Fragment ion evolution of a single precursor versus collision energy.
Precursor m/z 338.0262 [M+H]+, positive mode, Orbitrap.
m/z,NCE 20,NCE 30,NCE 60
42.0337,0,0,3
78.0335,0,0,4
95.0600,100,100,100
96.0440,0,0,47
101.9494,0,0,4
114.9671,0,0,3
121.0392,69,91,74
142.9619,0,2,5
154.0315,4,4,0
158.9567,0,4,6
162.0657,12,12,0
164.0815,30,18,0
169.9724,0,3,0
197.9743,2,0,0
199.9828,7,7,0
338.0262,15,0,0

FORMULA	C13H11N3O4S2
CLASS	Carboxylic acids and derivatives / Amino acids, peptides, and analogues
SMILES	CN1C(C(=O)Nc2ccccn2)=C(O)c2sccc2S1(=O)=O
NAME	tenoxicam
